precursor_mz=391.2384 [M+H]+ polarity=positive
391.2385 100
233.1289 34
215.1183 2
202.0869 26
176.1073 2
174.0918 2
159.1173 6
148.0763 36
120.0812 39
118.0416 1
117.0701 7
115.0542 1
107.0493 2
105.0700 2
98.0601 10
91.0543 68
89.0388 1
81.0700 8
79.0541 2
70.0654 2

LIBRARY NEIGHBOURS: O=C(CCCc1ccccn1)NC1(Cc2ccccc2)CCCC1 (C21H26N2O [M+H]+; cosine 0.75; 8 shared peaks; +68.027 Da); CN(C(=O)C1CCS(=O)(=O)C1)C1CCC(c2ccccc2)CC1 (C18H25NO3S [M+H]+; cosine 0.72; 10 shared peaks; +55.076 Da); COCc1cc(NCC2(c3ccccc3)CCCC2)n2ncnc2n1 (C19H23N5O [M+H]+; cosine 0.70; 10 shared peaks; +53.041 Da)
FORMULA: C25H30N2O2
FRAGMENTS: 233.1289 C13H17N2O2+; 202.0869 C12H12NO2+; 148.0763 C9H10NO+; 120.0812 C8H10N+; 117.0701 C9H9+; 98.0601 C5H8NO+; 91.0543 C7H7+; 81.0700 C6H9+
DIAGNOSTIC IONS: 91.0543 = benzyl/tropylium
RDBE: 12
SMILES: CN(C(=O)c1ccc(CN2CCCC2=O)cc1)C1CCCCC1c1ccccc1
NAME: N-methyl-4-[(2-oxopyrrolidin-1-yl)methyl]-N-(2-phenylcyclohexyl)benzamide
INSTRUMENT: Bruker timsTOF Pro 2
COLLISION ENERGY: stepped 20/40/60 eV
CCS: 195.0
